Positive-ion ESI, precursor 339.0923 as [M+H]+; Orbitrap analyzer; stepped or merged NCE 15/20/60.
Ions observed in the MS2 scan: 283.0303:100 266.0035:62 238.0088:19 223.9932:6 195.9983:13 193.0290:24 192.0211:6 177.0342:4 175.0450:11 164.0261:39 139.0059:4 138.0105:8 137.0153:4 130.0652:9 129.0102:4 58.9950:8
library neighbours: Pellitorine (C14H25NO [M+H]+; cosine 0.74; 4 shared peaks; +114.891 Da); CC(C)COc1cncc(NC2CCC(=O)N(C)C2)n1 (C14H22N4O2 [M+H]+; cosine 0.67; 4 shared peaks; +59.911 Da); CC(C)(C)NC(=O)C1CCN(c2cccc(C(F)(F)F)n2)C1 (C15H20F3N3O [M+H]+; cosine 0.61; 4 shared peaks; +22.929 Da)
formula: C16H19ClN2O2S
fragments: 283.0303 C12H12ClN2O2S+; 266.0035 C12H9ClNO2S+; 164.0261 C9H7ClN+
smiles: c1cc(-c2cc(CSCC(=O)NC(C)(C)C)on2)ccc1Cl
